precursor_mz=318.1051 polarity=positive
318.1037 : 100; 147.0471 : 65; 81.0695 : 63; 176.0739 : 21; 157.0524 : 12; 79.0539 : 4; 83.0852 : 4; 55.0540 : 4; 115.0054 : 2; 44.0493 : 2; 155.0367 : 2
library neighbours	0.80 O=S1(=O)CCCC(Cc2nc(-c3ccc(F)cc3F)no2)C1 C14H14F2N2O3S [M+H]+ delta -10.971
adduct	[M+NH4]+
formula	C11H16N4O2S2
precursor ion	C11H20N5O2S2+
fragments	55.0540 C4H7+
rdbe	6
instrument	Orbitrap ID-X
collision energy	merged NCE 20/45/60
